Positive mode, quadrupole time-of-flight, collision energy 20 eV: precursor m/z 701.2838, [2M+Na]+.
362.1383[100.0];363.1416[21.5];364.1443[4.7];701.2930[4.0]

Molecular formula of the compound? C17H22FNO5. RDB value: 7.
